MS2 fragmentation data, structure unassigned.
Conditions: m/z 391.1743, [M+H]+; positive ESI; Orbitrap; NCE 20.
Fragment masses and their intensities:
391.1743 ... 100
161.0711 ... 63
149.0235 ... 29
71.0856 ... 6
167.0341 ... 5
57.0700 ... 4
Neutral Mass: 390.1667
Formula: C20H21F3N4O
Rdbe: 11
Smiles: O=c1[nH]c2ccccc2n1CCN1CCN(c2cccc(C(F)(F)F)c2)CC1
Name: Flibanserin
